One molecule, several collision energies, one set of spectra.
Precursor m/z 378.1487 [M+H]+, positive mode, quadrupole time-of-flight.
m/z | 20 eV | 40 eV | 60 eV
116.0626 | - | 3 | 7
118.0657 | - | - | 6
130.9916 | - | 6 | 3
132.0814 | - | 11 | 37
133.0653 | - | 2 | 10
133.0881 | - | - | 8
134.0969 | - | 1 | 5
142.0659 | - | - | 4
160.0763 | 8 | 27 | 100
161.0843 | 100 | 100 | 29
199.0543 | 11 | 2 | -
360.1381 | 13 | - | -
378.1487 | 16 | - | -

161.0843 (C10H11NO+) rules the low-energy spectrum, and 160.0763 (C10H10NO+) rules the high-energy one.
FRAGMENTS: 360.1381 C18H22N3O3S+; 161.0843 C10H11NO+; 160.0763 C10H10NO+; 132.0814 C9H10N+
FORMULA: C18H23N3O4S
SMILES: CN(c1cccc(CCC(=O)O)c1)S(=O)(=O)c1cnn(C2CCCC2)c1
